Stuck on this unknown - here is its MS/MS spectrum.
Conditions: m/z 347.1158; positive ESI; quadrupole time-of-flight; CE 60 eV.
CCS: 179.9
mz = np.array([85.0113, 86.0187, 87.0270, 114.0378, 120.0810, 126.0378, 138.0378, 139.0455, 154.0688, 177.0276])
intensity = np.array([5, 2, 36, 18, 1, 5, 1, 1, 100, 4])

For [M+H]+ the neutral molecule weighs 347.1158 - 1.0073 = 346.1085.
Accurate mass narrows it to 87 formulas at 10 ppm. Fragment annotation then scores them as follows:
C14H17F3N4OS +2.9 ppm, 100%
C14H20F2N4S2 -3.5 ppm, 100%
C12H14N10OS +3.6 ppm, 100%
Fragment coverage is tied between C14H17F3N4OS and C14H20F2N4S2; the assignment is C14H17F3N4OS (+2.9 ppm, RDBE 7).
Breaking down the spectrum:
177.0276 C6H4F3N2O+, loss of C8H14N2S
154.0688 C8H12NS+, loss of C6H6F3N3O
Pieces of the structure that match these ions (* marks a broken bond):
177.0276 *C(=O)c1cc(C(F)(F)F)n(C)n1
154.0688 *C(C)(C)c1nc(C)c(C)s1
The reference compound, Cc1nc(C(C)(C)NC(=O)c2cc(C(F)(F)F)n(C)n2)sc1C, has the formula C14H17F3N4OS.
